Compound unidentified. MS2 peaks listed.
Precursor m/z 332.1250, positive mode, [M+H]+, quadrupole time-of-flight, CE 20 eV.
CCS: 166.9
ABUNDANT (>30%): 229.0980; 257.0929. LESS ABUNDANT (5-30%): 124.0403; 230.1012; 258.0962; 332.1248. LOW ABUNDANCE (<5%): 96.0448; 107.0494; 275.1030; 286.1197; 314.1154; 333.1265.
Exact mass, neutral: 331.1168
Which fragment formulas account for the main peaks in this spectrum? 286.1197 C15H16N3O3+, 257.0929 C14H13N2O3+, 229.0980 C13H13N2O2+, 124.0403 C6H6NO2+
Neutral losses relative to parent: CH2O2 (formic acid (or H2O + CO)) to 286.1197; C2H5NO2 (glycine) to 257.0929
Which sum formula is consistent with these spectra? C16H17N3O5
Structural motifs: carboxylic acid; amide; benzene ring
Structure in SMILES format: Cc1nc(C)c(C(=O)Nc2ccc(CC(=O)NCC(=O)O)cc2)o1
